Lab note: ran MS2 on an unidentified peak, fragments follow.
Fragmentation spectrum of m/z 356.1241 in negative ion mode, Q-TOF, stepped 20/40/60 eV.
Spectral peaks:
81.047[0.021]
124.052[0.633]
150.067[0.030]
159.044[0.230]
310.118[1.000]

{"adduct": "[M+HCOO]-", "neutral_mass": "311.1245", "precursor_ion": "C16H17F3N3O3-", "fragments": "310.118 C15H15F3N3O-; 124.052 C5H6N3O-", "neutral_losses": "CH2O2 (formic acid from the adduct) to 310.118", "formula": "C15H16F3N3O", "rdbe": "8", "groups": "amide; benzene ring; imidazole; trifluoromethyl", "smiles": "CC(Cc1ccccc1C(F)(F)F)NC(=O)Cc1ncc[nH]1"}
